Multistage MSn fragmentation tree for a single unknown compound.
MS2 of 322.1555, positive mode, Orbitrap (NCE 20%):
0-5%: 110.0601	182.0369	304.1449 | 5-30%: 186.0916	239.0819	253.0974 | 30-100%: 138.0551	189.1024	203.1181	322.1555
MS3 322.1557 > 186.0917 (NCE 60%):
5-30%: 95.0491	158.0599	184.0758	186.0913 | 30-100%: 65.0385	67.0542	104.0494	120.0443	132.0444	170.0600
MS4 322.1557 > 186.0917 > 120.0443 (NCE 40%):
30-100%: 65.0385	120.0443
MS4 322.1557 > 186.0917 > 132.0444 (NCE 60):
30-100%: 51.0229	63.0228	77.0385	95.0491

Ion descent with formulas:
C19H20N3O2+ -(C7H8N2O)-> C12H12NO+ -(C5H6)-> C7H6NO+
C19H20N3O2+ -(C7H8N2O)-> C12H12NO+ -(C4H6)-> C8H6NO+
ADDUCT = [M+H]+
FORMULA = C19H19N3O2
SMILES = n1cc(C)ccc1C(=O)N1CCCCC1c1nc2ccccc2o1
